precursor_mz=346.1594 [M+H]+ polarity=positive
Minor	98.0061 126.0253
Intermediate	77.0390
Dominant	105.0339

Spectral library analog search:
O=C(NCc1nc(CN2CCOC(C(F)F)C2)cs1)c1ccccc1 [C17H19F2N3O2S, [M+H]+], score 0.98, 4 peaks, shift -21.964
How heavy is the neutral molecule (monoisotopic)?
345.1511
Empirical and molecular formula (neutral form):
C18H23N3O2S
Product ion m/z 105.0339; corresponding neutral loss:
C11H19N3OS
Are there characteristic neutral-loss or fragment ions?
105.0339 = benzoyl, 77.0390 = phenyl
2D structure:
CN(Cc1csc(CNC(=O)c2ccccc2)n1)CC1CCOC1
Instrument:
Bruker timsTOF Pro 2
Energy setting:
60 eV
Collision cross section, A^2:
180.2
